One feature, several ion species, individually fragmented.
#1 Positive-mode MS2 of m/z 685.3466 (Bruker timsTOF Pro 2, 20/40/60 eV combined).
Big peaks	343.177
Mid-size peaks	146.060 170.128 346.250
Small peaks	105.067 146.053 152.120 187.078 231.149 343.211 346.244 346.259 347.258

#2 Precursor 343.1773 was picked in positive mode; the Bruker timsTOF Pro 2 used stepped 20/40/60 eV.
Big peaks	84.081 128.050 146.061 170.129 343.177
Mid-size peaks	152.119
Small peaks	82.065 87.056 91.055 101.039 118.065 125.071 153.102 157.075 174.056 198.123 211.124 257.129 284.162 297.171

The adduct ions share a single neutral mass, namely 342.1697 from 685.3466 as [2M+H]+, 342.1700 from 343.1773 as [M+H]+.
So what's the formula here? C18H22N4O3
Major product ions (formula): from the [M+H]+ precursor, 170.129 C8H16N3O+; 152.119 C8H14N3+; 146.061 C9H8NO+; 128.050 C9H6N+; 84.081 C5H10N+
What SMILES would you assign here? O=C1CC(C(=O)N2CCC(N3CCNC3=O)CC2)c2ccccc2N1
